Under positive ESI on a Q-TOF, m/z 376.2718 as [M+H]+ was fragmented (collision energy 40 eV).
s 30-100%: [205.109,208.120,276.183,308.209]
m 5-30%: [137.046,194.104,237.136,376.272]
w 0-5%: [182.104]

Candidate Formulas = C18H38N3O3P (-1.5 ppm), C20H33N5O2 (+2.9 ppm), C25H33N3 (-7.8 ppm); 14 CHNOPSFCl formulas within 10 ppm
Formula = C20H33N5O2
Fragments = 308.209 C15H26N5O2+, 276.183 C14H22N5O+, 208.120 C9H14N5O+, 205.109 C10H13N4O+, 194.104 C8H12N5O+
Smiles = COCC1(C)CCN(c2nnc(C(=O)N3CCCC3)n2CCC2CC2)CC1
